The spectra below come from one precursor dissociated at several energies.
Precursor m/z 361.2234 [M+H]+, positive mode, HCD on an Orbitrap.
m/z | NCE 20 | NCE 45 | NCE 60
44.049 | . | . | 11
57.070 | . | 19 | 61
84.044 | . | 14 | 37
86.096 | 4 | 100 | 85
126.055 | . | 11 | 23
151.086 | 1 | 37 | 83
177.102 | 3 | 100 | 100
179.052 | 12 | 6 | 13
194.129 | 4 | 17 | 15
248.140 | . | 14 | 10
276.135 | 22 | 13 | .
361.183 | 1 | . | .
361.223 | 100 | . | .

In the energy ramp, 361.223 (C19H29N4O3+) starts as the base peak and 177.102 (C10H13N2O+) ends as it.
- Which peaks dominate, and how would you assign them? 276.135 C14H18N3O3+, 248.140 C13H18N3O2+, 194.129 C10H16N3O+, 177.102 C10H13N2O+, 151.086 C8H11N2O+, 126.055 C6H8NO2+, 86.096 C5H12N+, 84.044 C4H6NO+
- Deduce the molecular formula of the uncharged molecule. C19H28N4O3
- Can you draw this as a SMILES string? COc1ccnc(N2CCN(C(=O)C3CC(=O)N(CC(C)C)C3)CC2)c1
